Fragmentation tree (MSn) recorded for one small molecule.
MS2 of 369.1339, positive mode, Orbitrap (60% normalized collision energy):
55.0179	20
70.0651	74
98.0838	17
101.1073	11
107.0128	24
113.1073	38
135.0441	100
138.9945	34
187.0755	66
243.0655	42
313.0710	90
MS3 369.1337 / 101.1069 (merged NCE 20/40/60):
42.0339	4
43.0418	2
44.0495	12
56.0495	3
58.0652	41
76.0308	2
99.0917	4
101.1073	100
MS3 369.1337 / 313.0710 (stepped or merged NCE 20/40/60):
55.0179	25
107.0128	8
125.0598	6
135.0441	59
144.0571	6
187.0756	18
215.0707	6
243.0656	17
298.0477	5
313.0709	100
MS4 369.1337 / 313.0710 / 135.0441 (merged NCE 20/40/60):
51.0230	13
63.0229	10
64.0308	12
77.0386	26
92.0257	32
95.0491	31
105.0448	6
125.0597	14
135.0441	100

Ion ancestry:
C21H21O6+, minus C4H8 gives C17H13O6+
Q: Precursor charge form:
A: [M+H]+
Q: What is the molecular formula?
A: C21H20O6
Q: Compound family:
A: Flavones
Q: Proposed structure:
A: COc1ccc(-c2oc3c(CC=C(C)C)c(O)cc(O)c3c(=O)c2O)cc1
Q: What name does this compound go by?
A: Icaritin
Q: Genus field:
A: Epimedium
